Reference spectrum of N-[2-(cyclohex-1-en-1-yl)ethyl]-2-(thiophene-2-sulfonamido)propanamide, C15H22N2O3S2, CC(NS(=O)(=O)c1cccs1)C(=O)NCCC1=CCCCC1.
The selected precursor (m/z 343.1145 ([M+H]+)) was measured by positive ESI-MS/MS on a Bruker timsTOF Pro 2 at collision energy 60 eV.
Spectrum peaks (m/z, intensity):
strong (>30%): 98.9903 146.9575
medium (5-30%): 67.0546 81.0702 82.9953 148.9534
weak (<5%): 65.0393 70.9956 79.0547 109.1016
Collision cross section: 177.5
